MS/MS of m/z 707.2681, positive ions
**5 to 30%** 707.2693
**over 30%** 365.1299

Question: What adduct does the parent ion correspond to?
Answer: [2M+Na]+
Question: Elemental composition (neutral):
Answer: C16H20F2N2O4
Question: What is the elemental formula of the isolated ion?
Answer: C32H40F4N4NaO8+
Question: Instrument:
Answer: Bruker timsTOF Pro 2
Question: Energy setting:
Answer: 20 eV
Question: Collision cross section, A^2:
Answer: 252.6
